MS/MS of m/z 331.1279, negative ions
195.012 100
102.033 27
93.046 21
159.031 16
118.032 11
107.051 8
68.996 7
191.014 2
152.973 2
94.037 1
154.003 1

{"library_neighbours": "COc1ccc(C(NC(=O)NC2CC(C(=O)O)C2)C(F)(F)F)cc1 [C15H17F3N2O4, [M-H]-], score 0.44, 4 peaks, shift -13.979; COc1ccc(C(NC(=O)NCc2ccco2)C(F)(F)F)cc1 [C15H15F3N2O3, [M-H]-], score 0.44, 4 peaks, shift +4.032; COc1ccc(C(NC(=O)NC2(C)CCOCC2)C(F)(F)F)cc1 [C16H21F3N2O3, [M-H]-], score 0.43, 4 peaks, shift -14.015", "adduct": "[M-H]-", "neutral_mass": "332.1348", "formula": "C15H19F3N2O3", "fragments": "159.031 C7H4F3N-, 107.051 C7H7O-, 93.046 C5H5N2-, 68.996 CF3-", "smiles": "COc1ccc(C(NC(=O)N2CCCC2CO)C(F)(F)F)cc1", "name": "2-(hydroxymethyl)-N-[2,2,2-trifluoro-1-(4-methoxyphenyl)ethyl]pyrrolidine-1-carboxamide", "instrument": "Bruker timsTOF Pro 2", "collision_energy": "40 eV", "ccs": "185.3"}
